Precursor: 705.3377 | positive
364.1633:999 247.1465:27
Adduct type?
[2M+Na]+
Composition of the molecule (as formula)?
C19H23N3O3
Structural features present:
amide, methoxy, pyridine, pyrrolidine
Compound:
4-ethyl-2-[(2S,4R)-4-methoxy-2-[(pyridin-3-yloxy)methyl]pyrrolidine-1-carbonyl]pyridine
Which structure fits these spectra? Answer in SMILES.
CCc1ccnc(C(=O)N2CC(OC)CC2COc2cccnc2)c1
Which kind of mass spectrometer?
Bruker timsTOF Pro 2
Collision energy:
60 eV
CCS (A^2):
262.1
